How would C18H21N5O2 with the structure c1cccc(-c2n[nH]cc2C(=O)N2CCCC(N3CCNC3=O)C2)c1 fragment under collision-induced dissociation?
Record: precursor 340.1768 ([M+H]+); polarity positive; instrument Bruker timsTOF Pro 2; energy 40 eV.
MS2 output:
{"peak_mz": [171.0559, 170.1293, 84.0808, 144.0447, 153.1031, 126.0919, 116.0495],
 "rel_int": [100, 91, 42, 7, 3, 3, 3],
 "assignment": ["C10H7N2O+", "C8H16N3O+", "C5H10N+", "", "C8H13N2O+", "C7H12NO+", ""]}
CCS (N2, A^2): 177.6
